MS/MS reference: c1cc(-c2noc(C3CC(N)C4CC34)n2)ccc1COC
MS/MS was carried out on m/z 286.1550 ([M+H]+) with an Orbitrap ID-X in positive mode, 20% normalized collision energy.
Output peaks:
Strong: 79.0541 [C6H7+], 124.0756, 163.0865 [C9H11N2O+], 189.0658 [C10H9N2O2+], 209.1073 [C14H13N2+], 237.1022 [C15H13N2O+], 269.1284 [C16H17N2O2+], 286.1550 [C16H20N3O2+]
